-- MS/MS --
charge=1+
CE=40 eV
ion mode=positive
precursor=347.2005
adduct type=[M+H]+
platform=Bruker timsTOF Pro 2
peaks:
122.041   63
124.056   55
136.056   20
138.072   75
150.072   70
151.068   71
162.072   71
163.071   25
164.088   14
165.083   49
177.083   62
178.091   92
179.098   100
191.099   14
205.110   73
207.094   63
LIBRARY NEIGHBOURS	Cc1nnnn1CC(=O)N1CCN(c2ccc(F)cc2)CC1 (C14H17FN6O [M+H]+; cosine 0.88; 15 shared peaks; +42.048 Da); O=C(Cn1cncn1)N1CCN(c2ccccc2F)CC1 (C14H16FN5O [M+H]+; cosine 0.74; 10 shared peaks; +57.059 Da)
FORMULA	C17H23FN6O
FRAGMENTS	205.110 C10H13N4O+, 179.098 C10H12FN2+, 178.091 C10H11FN2+, 162.072 C10H9FN+, 151.068 C8H8FN2+, 150.072 C9H9FN+, 138.072 C8H9FN+, 122.041 C7H5FN+
SMILES	C(=O)(Cn1nnnc1C(C)(C)C)N1CCN(c2ccccc2F)CC1
